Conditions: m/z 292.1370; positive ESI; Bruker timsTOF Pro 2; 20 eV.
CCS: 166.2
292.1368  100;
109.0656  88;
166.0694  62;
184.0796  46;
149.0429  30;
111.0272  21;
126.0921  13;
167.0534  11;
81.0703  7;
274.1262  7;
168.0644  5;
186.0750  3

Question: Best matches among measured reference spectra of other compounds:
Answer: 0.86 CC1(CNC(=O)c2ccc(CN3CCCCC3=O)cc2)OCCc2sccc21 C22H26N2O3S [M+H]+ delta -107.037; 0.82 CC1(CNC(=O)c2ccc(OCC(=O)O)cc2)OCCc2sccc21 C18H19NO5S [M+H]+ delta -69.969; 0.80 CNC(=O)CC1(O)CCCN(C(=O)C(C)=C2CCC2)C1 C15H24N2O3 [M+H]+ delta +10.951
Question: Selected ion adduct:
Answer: [M+H]+
Question: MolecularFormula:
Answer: C16H21NO2S
Question: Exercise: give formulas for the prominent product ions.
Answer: 184.0796 C9H14NOS+, 166.0694 C9H12NS+, 149.0429 C9H9S+, 111.0272 C6H7S+, 109.0656 C7H9O+
Question: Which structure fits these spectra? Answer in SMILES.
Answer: CC1(CNC(=O)C2C3CCCC32)OCCc2sccc21
